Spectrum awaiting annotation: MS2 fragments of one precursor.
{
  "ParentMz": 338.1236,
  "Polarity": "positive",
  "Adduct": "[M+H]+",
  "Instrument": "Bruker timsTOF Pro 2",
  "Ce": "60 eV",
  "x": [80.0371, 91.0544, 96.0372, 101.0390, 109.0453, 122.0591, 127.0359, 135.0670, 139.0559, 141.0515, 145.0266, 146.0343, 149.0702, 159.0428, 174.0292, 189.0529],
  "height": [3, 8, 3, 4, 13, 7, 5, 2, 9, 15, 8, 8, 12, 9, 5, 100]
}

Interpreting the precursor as [M+H]+ gives M = 338.1236 - 1.0073, i.e. 337.1163 Da.
58 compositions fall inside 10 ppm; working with C15H14F3N5O (+3.8 ppm; RDBE 10).
Main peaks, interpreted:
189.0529 C9H8F3O+, loss of C6H7N5
159.0428 C8H6F3+, loss of C7H9N5O
145.0266 C7H4F3+, loss of C8H11N5O
141.0515 C8H7F2+, loss of C7H8FN5O
139.0559 C8H8FO+, loss of C7H7F2N5
Pieces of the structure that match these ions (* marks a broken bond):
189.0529 *Cc1ccc(OC)cc1C(F)(F)F
159.0428 *Cc1ccc(*)cc1C(F)(F)F
145.0266 *c1ccc(*)c(C(F)(F)F)c1
Structure: c1(NCc2ccc(OC)cc2C(F)(F)F)ccc2nc(C)nn2n1 (C15H14F3N5O).
